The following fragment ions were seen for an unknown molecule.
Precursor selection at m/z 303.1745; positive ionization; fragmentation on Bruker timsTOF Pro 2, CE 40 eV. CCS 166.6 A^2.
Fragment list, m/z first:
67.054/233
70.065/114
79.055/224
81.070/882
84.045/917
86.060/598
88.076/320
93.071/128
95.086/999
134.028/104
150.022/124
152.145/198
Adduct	[M+H]+
Neutral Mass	302.1664
Precursor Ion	C14H27N2O3S+
Fragments	152.145 C10H18N+; 95.086 C7H11+; 88.076 C4H10NO+; 86.060 C4H8NO+; 84.045 C4H6NO+; 81.070 C6H9+; 79.055 C6H7+; 67.054 C5H7+
Diagnostic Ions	70.065 = pyrrolinium (proline/pyrrolidine immonium)
Formula	C14H26N2O3S
Rdbe	3
Groups	sulfonamide; morpholine; pyrrolidine
Smiles	O=S(=O)(N1CCOCC1)N1CCCC1C1CCCCC1
